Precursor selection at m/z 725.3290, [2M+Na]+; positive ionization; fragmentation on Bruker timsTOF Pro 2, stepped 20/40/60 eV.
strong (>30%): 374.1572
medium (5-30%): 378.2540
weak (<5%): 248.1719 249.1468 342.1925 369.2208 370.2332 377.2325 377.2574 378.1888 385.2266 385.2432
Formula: C19H21N5O2
Rdbe: 12
